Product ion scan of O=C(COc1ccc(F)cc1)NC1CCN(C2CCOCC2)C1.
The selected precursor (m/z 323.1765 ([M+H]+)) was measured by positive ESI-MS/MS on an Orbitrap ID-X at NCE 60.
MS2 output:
82.065 (100, C5H8N+), 70.065 (52, C4H8N+), 67.054 (35, C5H7+), 55.054 (33, C4H7+), 153.115 (29, C9H15NO+), 69.057 (27, C4H7N+), 108.081 (21, C7H10N+), 57.070 (18, C4H9+)
